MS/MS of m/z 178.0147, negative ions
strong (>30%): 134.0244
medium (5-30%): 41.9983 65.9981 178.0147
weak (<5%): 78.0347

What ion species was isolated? [M-H]-. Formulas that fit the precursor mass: C8H5NO4 (+0.7 ppm), C6H7F2NOS (+1.9 ppm). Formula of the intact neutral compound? C8H5NO4. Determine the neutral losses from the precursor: CO2 (carbon dioxide) to 134.0244. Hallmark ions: 41.9983 = cyanate. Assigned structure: O=C(O)c1ccc2[nH]c(=O)oc2c1. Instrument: Orbitrap ID-X, MSn scans merged into one pseudo-MS2. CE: stepped or merged NCE 20/30/40/60.
